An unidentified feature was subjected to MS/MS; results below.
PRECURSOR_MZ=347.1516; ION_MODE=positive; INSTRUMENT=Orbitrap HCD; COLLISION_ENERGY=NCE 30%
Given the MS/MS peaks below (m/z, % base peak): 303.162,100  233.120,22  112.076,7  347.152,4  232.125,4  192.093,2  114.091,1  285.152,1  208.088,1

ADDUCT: [M+H]+
FRAGMENTS: 303.162 C16H20FN4O+, 233.120 C12H14FN4+, 112.076 C6H10NO+
FORMULA: C17H19FN4O3
RDBE: 10
SMILES: c1cccc(Cc2nnc3n2CCN(C(=O)C(C)(C)C(=O)O)C3)c1F
